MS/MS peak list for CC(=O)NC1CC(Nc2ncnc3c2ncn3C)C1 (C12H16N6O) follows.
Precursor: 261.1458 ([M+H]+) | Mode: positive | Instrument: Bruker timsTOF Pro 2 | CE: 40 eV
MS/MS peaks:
{"ions": [[202.109, 57], [187.085, 36], [185.083, 24], [176.093, 29], [175.098, 13], [173.083, 14], [160.074, 11], [150.078, 100], [149.082, 7], [135.067, 14], [133.051, 39], [108.055, 10], [70.065, 35]]}
Collision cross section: 156.6
